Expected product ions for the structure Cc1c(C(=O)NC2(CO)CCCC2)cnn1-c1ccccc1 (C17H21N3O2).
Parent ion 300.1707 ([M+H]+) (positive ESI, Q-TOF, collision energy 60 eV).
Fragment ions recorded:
Less abundant (5-30%): 89.040 103.055 117.058 133.077 142.055 [C9H6N2+] 156.069 [C10H8N2+] 157.076 [C10H9N2+] | Abundant (>30%): 77.040 [C6H5+] 116.050 118.066 130.066 185.072 [C11H9N2O+]
